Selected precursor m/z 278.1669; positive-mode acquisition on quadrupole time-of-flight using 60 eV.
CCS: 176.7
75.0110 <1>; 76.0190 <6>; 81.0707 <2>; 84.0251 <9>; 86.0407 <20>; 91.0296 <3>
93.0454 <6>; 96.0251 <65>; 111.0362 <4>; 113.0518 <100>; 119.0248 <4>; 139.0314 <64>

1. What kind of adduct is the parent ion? [M+H]+
2. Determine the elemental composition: C15H20FN3O
3. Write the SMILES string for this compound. O=C(Nc1cncc(F)c1)NC1CCCC(C2CC2)C1
